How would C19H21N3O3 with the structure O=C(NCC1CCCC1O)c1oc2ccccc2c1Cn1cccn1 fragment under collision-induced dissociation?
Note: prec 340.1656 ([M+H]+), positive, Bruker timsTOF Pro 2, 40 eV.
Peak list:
strong (>30%): 81.070 [C6H9+] 159.045 [C10H7O2+] 174.056 [C10H8NO2+] 186.056 [C11H8NO2+]
medium (5-30%): 69.070 [C5H9+] 97.065 [C6H9O+] 98.097 [C6H12N+] 131.050 [C9H7O+] 133.066 [C9H9O+] 145.066 175.049 272.128 [C16H18NO3+]
CCS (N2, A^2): 182.9
